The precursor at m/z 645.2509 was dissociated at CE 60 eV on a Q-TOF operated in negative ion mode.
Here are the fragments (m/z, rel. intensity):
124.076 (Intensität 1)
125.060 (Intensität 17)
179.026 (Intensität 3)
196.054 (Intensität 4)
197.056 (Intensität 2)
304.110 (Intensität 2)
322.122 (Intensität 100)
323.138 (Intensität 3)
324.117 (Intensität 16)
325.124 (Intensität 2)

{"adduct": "[2M-H]-", "formula": "C17H22ClNO3", "fragments": "322.122 C17H21ClNO3-; 196.054 C10H11ClNO-; 125.060 C7H9O2-", "smiles": "CC(Cc1ccccc1Cl)C(=O)NC1CCC(C(=O)O)CC1"}
